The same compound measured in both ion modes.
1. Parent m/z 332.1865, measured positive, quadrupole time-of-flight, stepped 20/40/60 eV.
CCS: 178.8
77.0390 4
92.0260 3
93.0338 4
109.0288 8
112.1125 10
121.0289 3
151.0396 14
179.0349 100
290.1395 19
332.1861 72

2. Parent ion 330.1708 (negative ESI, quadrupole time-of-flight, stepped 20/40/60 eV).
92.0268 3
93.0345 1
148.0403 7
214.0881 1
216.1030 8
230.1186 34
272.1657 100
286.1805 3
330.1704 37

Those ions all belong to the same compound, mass 331.1792 from 332.1865 as [M+H]+; 331.1781 from 330.1708 as [M-H]-.
FORMULA: C19H25NO4
FRAGMENTS: from the [M-H]- precursor, 286.1805 C18H24NO2-; 272.1657 C17H22NO2-; 230.1186 C14H16NO2-; 216.1030 C13H14NO2-; 148.0403 C8H6NO2-
SMILES: C1(CC=C)N(C(=O)c2cccc(OCC(=O)O)c2)CCCC1(C)C
NAME: 2-{3-[3,3-dimethyl-2-(prop-2-en-1-yl)piperidine-1-carbonyl]phenoxy}acetic acid
